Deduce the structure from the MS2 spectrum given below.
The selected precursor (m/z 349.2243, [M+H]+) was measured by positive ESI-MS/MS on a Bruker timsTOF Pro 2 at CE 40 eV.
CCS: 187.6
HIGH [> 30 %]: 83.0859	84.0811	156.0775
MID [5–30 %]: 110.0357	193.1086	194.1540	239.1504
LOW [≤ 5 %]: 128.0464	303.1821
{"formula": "C18H28N4O3", "smiles": "CCOC(=O)c1c[nH]n(C2CCN(C(=O)C3CCCCC3)CC2)c1=N"}
